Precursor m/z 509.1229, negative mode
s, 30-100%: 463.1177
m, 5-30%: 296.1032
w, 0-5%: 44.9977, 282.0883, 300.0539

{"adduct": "[M+HCOO]-", "candidate_formulas": "C28H15F3N4 (-0.4 ppm), C24H21ClN4O4 (-0.9 ppm), C11H20ClF3N10O5 (-2.5 ppm), C17H27Cl2N6O3P (-2.7 ppm), C20H22FN4O6P (-3.0 ppm); 180 CHNOPSFCl formulas within 5 ppm", "formula": "C24H21ClN4O4", "fragments": "463.1177 C24H20ClN4O4-; 296.1032 C16H14N3O3-; 282.0883 C15H12N3O3-", "smiles": "COc1ccc(Cn2c(=O)c3ncccc3n(CC(=O)NCc3ccccc3Cl)c2=O)cc1", "instrument": "Orbitrap ID-X", "collision_energy": "15% (normalized)"}
